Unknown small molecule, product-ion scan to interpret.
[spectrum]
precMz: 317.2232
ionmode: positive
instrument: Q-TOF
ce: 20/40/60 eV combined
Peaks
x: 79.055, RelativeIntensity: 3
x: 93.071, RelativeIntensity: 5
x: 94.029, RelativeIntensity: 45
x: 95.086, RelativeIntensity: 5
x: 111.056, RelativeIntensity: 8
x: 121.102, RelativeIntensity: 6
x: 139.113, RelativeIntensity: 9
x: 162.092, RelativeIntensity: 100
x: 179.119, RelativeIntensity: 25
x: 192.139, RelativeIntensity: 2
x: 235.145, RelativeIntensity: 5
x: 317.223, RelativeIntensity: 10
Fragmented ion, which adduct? [M+H]+
Candidate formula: C19H28N2O2
Structure, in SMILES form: O=C(NC1CCOC2(CCCC2)C1)c1cccn1C1CCCC1
